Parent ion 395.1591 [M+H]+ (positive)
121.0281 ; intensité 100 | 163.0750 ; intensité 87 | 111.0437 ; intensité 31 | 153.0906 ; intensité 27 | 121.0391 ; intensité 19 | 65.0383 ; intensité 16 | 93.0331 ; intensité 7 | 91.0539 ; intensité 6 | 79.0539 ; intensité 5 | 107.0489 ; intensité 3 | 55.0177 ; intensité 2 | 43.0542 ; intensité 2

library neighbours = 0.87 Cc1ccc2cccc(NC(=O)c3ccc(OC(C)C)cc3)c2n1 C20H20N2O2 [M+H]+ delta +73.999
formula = C22H22N2O5
precursor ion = C22H23N2O5+
fragments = 163.0750 C10H11O2+; 121.0281 C7H5O2+; 93.0331 C6H5O+; 91.0539 C7H7+; 65.0383 C5H5+
rdbe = 13
smiles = CCCOc1cccc(C(=O)Nc2cc(NC(=O)c3ccco3)ccc2OC)c1
instrument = Orbitrap ID-X
collision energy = NCE 60
